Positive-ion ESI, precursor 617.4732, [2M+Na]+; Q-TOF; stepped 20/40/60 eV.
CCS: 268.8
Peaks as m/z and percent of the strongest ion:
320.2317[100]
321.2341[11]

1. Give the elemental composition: C16H31N3O2
2. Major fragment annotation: 320.2317 C16H31N3NaO2+
